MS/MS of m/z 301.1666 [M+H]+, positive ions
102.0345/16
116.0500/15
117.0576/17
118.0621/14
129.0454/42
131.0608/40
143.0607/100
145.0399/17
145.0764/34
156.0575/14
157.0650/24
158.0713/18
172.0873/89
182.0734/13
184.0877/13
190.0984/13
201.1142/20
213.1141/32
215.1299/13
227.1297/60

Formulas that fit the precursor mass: C9H20N10S (0.0 ppm), C16H20N4O2 (+2.3 ppm), C12H25FO7 (+3.0 ppm), C13H24ClF3N2 (+4.4 ppm); 25 CHNOPSFCl formulas within 10 ppm. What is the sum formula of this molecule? C16H20N4O2. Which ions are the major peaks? 227.1297 C13H15N4+; 172.0873 C10H10N3+; 143.0607 C9H7N2+; 131.0608 C8H7N2+; 129.0454 C8H5N2+. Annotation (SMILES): CN(C)c1nc(N2CCCC(C(=O)O)C2)nc2ccccc12. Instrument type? Bruker timsTOF Pro 2. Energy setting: 60 eV. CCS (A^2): 168.4.
